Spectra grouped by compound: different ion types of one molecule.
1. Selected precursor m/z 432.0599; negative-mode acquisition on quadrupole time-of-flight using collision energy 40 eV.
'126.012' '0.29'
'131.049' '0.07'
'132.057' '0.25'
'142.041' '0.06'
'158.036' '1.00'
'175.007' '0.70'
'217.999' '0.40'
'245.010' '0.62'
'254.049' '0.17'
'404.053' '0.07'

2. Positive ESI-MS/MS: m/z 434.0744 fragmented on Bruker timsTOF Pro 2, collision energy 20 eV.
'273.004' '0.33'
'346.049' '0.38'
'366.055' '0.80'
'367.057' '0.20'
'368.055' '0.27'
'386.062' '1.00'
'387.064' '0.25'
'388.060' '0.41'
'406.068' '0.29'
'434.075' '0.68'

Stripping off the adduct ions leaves 433.0672 from 432.0599 as [M-H]-, 433.0671 from 434.0744 as [M+H]+.
Formula	C18H11ClF3N7O
Fragments	from the [M-H]- precursor, 245.010 C10H5ClF3N2-, 175.007 C9H4ClN2-
Smiles	O=C(Nc1ccc(-n2cnnn2)cc1)c1cnn(-c2ccc(Cl)cc2)c1C(F)(F)F
Name	1-(4-chlorophenyl)-N-[4-(1H-1,2,3,4-tetrazol-1-yl)phenyl]-5-(trifluoromethyl)-1H-pyrazole-4-carboxamide
